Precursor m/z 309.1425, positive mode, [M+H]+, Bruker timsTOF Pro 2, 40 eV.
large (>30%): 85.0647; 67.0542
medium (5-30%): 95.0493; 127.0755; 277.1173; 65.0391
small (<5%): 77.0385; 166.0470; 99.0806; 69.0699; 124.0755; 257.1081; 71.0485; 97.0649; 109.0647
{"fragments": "95.0493 C6H7O+; 85.0647 C5H9O+; 67.0542 C5H7+", "formula": "C13H19F3N2O3", "rdbe": "4", "groups": "amide, methoxy, pyrrolidine, trifluoromethyl", "smiles": "COCCC1(C(=O)N2CC(C(N)=O)C(C(F)(F)F)C2)CC1"}
